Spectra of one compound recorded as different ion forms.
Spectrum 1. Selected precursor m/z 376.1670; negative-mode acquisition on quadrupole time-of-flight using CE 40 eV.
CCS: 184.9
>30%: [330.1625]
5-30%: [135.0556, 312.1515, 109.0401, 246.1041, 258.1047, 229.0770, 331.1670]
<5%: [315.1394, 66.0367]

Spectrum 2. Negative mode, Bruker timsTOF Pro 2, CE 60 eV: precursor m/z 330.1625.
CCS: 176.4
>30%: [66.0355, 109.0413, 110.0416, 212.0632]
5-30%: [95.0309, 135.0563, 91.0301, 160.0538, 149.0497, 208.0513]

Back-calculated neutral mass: 331.1688 from 376.1670 as [M+HCOO]-; 331.1698 from 330.1625 as [M-H]-.
- Composition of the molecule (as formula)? C18H22FN3O2
- Propose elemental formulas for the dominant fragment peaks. from the [M+HCOO]- precursor, 330.1625 C18H21FN3O2-; 312.1515 C18H19FN3O-; 246.1041 C16H12N3-; 135.0556 C7H7N2O-; 109.0401 C5H5N2O-
- Enter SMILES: CC(NC(=O)c1ccc[nH]1)c1cc(F)ccc1N1CCC(O)CC1
